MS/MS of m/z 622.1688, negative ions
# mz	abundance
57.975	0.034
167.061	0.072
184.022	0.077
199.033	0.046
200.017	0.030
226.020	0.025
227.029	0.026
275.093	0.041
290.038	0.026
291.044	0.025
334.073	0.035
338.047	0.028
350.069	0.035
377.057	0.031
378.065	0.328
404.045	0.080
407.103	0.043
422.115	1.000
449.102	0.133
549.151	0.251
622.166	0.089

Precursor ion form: [M-H]-
Formula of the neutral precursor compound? C29H27F2N7O5S
What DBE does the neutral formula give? 19
What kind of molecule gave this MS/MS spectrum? Benzene and substituted derivatives / N-phenylureas
What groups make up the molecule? methoxy, tertiary amine, urea, benzene ring, thiophene, pyrimidine, aryl fluoride
Top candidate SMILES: CONC(=O)Nc1ccc(-c2sc3c(c2CN(C)C)c(=O)n(-c2ccc(OC)nn2)c(=O)n3Cc2c(F)cccc2F)cc1
Best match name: Relugolix
Instrument: Orbitrap ID-X
Collision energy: merged NCE 20/30/60
